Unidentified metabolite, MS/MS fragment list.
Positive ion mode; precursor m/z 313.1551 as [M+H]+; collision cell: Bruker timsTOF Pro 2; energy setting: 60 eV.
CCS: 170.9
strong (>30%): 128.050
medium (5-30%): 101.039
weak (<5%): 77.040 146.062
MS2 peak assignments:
146.062 C9H8NO+, 128.050 C9H6N+, 77.040 C6H5+
Any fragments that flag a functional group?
77.040 = phenyl
Candidate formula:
C18H20N2O3
Structural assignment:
O=C(O)CCC1CCCN(C(=O)c2cc3ccccc3cn2)C1
Putative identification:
3-[1-(isoquinoline-3-carbonyl)piperidin-3-yl]propanoic acid
